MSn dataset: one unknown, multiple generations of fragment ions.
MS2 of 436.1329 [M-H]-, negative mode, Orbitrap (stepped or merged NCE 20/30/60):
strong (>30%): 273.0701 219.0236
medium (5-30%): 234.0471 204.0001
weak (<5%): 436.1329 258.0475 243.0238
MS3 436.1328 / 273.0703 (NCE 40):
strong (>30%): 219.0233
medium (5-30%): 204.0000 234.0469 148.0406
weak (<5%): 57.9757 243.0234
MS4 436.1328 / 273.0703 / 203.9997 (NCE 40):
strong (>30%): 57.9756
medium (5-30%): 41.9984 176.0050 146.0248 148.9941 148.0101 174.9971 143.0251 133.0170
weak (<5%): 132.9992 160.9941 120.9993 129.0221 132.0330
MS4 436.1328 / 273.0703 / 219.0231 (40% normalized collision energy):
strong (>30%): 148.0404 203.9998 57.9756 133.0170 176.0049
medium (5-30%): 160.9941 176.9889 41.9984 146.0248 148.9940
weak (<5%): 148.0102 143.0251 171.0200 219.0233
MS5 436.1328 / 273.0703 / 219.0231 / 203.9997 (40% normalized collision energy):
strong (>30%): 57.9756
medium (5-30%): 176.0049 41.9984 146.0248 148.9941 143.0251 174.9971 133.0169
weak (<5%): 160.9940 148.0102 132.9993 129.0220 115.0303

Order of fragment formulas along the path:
C23H22N3O4S-, minus C9H9NO2 gives C14H13N2O2S-, minus C4H6 gives C10H7N2O2S-, minus CH3 gives C9H4N2O2S-
{"formula": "C23H23N3O4S", "smiles": "CCOc1ccccc1NC(=O)Cc1csc2nc(-c3ccc(OC)c(OC)c3)cn12", "name": "2-[6-(3,4-DIMETHOXYPHENYL)IMIDAZO[2,1-B][1,3]THIAZOL-3-YL]-N-(2-ETHOXYPHENYL)ACETAMIDE"}
